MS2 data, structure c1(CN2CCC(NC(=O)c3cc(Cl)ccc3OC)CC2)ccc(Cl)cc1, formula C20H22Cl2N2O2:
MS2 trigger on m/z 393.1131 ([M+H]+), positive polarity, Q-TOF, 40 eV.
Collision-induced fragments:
125.016 | 100 / 169.006 | 49 / 208.089 | 12
Ion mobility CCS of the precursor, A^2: 195.1
